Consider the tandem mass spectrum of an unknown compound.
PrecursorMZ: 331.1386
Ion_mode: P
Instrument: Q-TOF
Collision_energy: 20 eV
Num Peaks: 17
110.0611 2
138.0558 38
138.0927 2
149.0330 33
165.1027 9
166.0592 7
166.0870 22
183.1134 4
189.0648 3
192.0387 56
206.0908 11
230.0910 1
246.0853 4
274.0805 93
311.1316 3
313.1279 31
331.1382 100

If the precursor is [M+H]+, then M = 331.1386 - 1.0073 = 330.1313 Da.
Mass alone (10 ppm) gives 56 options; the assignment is C14H17F3N4O2, error +2.9 ppm, RDBE 7.
Given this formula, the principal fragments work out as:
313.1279 C14H16F3N4O+, loss of water (H2O)
274.0805 C11H11F3N3O2+, loss of C3H7N
206.0908 C8H11F3N3+, loss of C6H7NO2
192.0387 C6H5F3N3O+, loss of C8H13NO
166.0870 C9H12NO2+, loss of C5H6F3N3
149.0330 C5H4F3N2+, loss of C9H14N2O2
138.0558 C7H8NO2+, loss of C7H10F3N3
Parts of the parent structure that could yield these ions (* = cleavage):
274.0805 *C(=O)C1(C(=O)NCc2nc(C(F)(F)F)c[nH]2)CCC1
192.0387 *C(=O)NCc1nc(C(F)(F)F)c[nH]1
166.0870 *C(=O)C1(C(=O)NC2CC2)CCC1
149.0330 *Cc1nc(C(F)(F)F)c[nH]1
Everything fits N1-cyclopropyl-N'1-{[4-(trifluoromethyl)-1H-imidazol-2-yl]methyl}cyclobutane-1,1-dicarboxamide, C14H17F3N4O2, SMILES n1c(C(F)(F)F)c[nH]c1CNC(=O)C1(C(=O)NC2CC2)CCC1.
